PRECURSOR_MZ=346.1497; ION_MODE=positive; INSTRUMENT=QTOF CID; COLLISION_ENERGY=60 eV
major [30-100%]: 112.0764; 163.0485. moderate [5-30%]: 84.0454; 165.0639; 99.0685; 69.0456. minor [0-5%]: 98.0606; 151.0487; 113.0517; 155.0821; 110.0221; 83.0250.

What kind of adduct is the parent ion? [M+H]+. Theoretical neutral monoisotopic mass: 345.1413. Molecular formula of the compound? C14H18F3N5O2. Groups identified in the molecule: tertiary amine; morpholine; imidazole; trifluoromethyl. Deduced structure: Cc1noc(C2C(C)OCCN2Cc2nccn2CC(F)(F)F)n1.
